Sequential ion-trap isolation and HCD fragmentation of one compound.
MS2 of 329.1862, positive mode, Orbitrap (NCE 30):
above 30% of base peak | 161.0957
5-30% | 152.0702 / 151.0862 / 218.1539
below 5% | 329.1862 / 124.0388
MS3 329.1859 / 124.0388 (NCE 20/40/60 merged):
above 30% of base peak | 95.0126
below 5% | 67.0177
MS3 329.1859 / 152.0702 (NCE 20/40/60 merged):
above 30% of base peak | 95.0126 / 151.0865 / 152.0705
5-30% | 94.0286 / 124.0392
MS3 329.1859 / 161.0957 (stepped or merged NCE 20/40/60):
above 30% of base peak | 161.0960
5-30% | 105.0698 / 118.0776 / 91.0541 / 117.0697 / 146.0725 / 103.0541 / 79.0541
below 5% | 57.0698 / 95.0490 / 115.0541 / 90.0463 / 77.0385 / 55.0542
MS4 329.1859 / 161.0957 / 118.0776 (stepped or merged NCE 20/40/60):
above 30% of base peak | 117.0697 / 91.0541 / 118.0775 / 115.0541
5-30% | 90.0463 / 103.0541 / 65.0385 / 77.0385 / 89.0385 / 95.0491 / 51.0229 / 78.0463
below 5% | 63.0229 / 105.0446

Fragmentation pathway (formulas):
C19H25N2O3+, minus C13H19NO gives C6H6NO2+
C19H25N2O3+, minus C11H15NO gives C8H10NO2+
C19H25N2O3+, minus C8H12N2O2 gives C11H13O+, minus C2H3O gives C9H10+
Question: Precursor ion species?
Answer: [M+H]+
Question: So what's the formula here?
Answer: C19H24N2O3
Question: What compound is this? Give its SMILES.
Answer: CC(C)(C)c1ccc(C(=O)NCCCNC(=O)c2ccco2)cc1
Question: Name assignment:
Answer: N-{3-[(4-tert-butylbenzoyl)amino]propyl}-2-furamide
